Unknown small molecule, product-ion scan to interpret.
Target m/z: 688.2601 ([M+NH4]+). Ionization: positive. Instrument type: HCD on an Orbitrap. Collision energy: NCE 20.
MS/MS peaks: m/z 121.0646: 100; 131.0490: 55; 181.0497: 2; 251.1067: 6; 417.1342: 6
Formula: C34H38O14
Class: Lipids and lipid-like molecules > Prenol lipids > Terpene glycosides
Smiles: COC(=O)C1=COC(OC2OC(CO)C(O)C(O)C2O)C(=CCOC(=O)C=Cc2ccccc2)C1CC(=O)OCCc1ccc(O)cc1
